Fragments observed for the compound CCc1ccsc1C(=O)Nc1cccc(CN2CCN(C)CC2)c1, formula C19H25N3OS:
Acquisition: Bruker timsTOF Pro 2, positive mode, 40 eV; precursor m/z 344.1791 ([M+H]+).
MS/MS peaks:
99.0923 11 C5H11N2+
132.0451 100 C8H6NO+
137.0062 15 C7H5OS+
139.0218 5 C7H7OS+
154.0657 12 C11H8N+
182.0601 8
182.0967 5
196.0759 7
198.0916 11
210.0919 23
215.0404 5 C12H9NOS+
216.0477 11 C12H10NOS+
CCS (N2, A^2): 183.6
